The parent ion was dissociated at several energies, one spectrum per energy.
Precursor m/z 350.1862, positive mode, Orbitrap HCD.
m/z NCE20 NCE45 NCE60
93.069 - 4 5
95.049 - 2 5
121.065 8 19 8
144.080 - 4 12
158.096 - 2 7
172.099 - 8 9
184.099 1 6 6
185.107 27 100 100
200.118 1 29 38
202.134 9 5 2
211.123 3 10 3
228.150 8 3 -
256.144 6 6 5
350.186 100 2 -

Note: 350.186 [C21H24N3O2+] is the top peak at low CE, replaced by 185.107 [C12H13N2+] once the energy is high.
1. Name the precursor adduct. [M+H]+
2. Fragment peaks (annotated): 200.118 C12H14N3+, 185.107 C12H13N2+, 144.080 C10H10N+, 121.065 C8H9O+
3. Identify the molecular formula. C21H23N3O2
4. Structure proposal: CC(Oc1ccccc1)C(=O)NCCc1ccc(-c2cnn(C)c2)cc1
